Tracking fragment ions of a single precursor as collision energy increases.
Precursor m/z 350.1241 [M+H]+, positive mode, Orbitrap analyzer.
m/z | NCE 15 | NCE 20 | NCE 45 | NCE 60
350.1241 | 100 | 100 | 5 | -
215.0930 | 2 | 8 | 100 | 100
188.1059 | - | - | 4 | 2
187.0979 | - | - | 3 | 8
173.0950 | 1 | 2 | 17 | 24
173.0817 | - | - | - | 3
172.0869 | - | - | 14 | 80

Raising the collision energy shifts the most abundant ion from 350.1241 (C18H16N5O3+) to 215.0930 (C11H11N4O+).
Fragments: 215.0930 C11H11N4O+, 172.0869 C10H10N3+
Formula: C18H15N5O3
Smiles: Cn1nc(-c2ccncc2)cc1CNC(=O)c1cc(-c2ccco2)on1
